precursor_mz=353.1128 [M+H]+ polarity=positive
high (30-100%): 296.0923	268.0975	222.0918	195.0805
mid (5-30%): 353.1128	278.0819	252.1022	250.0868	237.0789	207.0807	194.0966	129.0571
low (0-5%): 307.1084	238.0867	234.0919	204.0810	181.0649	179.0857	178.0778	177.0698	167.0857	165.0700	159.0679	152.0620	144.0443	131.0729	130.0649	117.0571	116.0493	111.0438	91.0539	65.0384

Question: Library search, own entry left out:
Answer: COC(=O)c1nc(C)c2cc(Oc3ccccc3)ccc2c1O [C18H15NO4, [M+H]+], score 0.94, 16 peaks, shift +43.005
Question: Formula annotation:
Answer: C19H16N2O5
Question: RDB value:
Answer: 13
Question: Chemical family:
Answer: Organic acids and derivatives > Carboxylic acids and derivatives > Amino acids, peptides, and analogues
Question: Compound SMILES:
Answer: Cc1nc(C(=O)NCC(=O)O)c(O)c2ccc(Oc3ccccc3)cc12
Question: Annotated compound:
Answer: Roxadustat
Question: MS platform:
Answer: Orbitrap ID-X
Question: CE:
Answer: NCE 20/30/60 merged
